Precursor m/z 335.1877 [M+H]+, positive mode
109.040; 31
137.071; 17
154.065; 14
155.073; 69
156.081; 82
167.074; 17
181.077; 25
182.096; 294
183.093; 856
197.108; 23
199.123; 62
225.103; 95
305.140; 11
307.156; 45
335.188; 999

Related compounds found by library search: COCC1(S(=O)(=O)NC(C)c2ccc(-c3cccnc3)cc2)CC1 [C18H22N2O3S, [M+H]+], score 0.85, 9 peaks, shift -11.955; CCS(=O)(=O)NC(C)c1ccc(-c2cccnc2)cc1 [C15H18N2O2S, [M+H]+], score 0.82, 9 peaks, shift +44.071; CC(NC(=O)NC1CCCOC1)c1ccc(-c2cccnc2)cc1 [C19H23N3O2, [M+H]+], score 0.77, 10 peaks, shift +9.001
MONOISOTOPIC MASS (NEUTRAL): 334.1794
Determine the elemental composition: C20H22N4O
Assign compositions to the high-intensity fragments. 307.156 C18H19N4O+; 225.103 C14H13N2O+; 199.123 C13H15N2+; 183.093 C12H11N2+; 182.096 C13H12N+; 156.081 C11H10N+; 155.073 C11H9N+; 109.040 C5H5N2O+
Proposed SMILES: CCn1nc(C)cc1C(=O)NC(C)c1ccc(-c2ccncc2)cc1
Instrument: Bruker timsTOF Pro 2
Which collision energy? stepped 20/40/60 eV
Collision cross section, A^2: 200.2
